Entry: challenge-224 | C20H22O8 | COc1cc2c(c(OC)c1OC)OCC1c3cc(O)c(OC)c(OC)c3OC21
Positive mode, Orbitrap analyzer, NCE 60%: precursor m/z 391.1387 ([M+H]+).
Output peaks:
94.0411:25 109.0645:42 111.0439:35 122.0361:31 136.0518:68 137.0596:56 140.0467:65 154.0623:100 168.0417:35 182.0576:38 183.0653:33 197.0809:31
